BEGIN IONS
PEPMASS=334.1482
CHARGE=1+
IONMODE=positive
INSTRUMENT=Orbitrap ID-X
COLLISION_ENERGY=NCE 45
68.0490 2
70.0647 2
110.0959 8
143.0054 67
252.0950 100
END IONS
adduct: [M+H]+
candidate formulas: C18H21ClFN3 (+0.4 ppm), C14H22F2N3O2P (-2.5 ppm), C15H22ClF2N3O (-3.1 ppm), C10H19N7O6 (+3.7 ppm), C14H23NO8 (-4.3 ppm); 22 CHNOPSFCl formulas within 5 ppm
formula: C18H21ClFN3
groups: tertiary amine; benzene ring; piperidine; pyrrolidine; pyrazole; aryl fluoride; aryl chloride
smiles: Cc1cnn(C2CC3CCC(C2)N3Cc2c(F)cccc2Cl)c1
